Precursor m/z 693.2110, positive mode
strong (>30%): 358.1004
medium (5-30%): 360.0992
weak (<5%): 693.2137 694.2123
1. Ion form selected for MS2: [2M+Na]+
2. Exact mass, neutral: 335.1104
3. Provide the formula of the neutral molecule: C16H18FN3O2S
4. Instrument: Bruker timsTOF Pro 2
5. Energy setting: 20 eV
6. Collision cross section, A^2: 240.8
